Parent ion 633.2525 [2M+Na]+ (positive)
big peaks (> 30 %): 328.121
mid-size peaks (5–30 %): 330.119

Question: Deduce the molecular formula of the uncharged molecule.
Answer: C14H19N5OS
Question: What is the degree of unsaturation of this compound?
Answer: 8
Question: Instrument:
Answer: Bruker timsTOF Pro 2
Question: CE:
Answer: 20 eV
Question: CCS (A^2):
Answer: 254.3
